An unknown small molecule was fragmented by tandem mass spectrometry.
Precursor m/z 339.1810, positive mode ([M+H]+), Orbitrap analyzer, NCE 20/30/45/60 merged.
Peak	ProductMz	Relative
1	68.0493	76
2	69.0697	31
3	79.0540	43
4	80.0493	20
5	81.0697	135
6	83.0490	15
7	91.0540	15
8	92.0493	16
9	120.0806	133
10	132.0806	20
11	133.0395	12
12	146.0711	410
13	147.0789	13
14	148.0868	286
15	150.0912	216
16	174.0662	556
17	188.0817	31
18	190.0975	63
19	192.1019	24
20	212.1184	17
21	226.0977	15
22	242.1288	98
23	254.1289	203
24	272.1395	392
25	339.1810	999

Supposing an [M+H]+ ion, M works out to 339.1810 - 1.0073 = 338.1737 Da.
Got 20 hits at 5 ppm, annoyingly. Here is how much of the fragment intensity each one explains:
C14H23ClN8 +0.9 ppm, 84%
C19H22N4O2 -1.6 ppm, 100%
C10H24FN8O2P -2.0 ppm, 74%
C12H19FN10O +2.9 ppm, 77%
C12H22N10S -3.7 ppm, 57%
Unlike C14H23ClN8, C19H22N4O2 can explain m/z 83.0490, namely as C5H7O+.
Looks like C19H22N4O2 is the answer: fragments fit, -1.6 ppm, RDBE 11.
Main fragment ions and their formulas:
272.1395 C15H18N3O2+, loss of C4H5N
254.1289 C15H16N3O+, loss of C4H7NO
174.0662 C9H8N3O+, loss of C10H15NO
150.0912 C9H12NO+, loss of C10H11N3O
148.0868 C8H10N3+, loss of C11H13NO2
146.0711 C8H8N3+, loss of C11H15NO2
81.0697 C6H9+, loss of C13H14N4O2
Assign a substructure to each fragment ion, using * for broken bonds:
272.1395 *C1(CC(=O)Nc2ccc3nc(C)[nH]c3c2)CCOCC1
174.0662 *C(=O)Nc1ccc2nc(C)[nH]c2c1
150.0912 *C1(n2cccc2)CCOCC1
148.0868 *Nc1ccc2nc(C)[nH]c2c1
Confirmed: Cc1nc2ccc(NC(=O)CC3(n4cccc4)CCOCC3)cc2[nH]1 (C19H22N4O2).
